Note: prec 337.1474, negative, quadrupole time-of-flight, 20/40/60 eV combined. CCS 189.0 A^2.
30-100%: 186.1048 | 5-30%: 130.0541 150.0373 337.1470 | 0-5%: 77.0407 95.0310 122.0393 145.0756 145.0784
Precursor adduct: [M-H]-. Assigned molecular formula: C19H19FN4O. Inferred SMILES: Cc1nn(-c2ccccc2)c(C)c1NC(=O)NCc1ccc(F)cc1.
